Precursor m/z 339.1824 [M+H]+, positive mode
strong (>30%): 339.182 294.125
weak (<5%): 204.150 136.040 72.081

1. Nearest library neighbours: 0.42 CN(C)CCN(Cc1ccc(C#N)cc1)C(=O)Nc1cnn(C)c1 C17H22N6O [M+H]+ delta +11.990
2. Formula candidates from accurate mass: C11H24ClFN8O (+1.7 ppm), C19H22N4O2 (+2.5 ppm), C15H30O6S (-3.5 ppm), C19H30OS2 (+3.9 ppm), C12H27N4O5P (+9.5 ppm); 38 CHNOPSFCl formulas within 10 ppm
3. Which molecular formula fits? C19H22N4O2
4. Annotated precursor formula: C19H23N4O2+
5. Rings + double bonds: 11
6. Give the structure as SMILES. Cc1ccc(C(=O)N(CCN(C)C)Cc2cccc(C#N)c2)c(=O)[nH]1
7. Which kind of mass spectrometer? Bruker timsTOF Pro 2
8. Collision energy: 20 eV
9. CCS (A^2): 179.9
